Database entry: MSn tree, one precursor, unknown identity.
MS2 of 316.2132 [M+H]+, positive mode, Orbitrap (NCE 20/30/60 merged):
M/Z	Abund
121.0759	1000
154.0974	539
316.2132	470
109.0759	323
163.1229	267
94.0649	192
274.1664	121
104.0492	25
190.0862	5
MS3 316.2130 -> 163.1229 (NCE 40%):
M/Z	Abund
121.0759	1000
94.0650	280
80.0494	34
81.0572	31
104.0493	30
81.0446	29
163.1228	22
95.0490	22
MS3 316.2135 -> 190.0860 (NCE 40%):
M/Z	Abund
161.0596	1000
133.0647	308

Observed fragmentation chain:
C17H26N5O+ -(C7H11N3O)-> C10H15N2+
{"formula": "C17H25N5O", "smiles": "Cc1n[nH]c(C)c1CC(=O)NC1CCCc2cnn(C(C)C)c21", "name": "2-(3,5-dimethyl-1H-pyrazol-4-yl)-N-[1-(propan-2-yl)-4,5,6,7-tetrahydro-1H-indazol-7-yl]acetamide"}
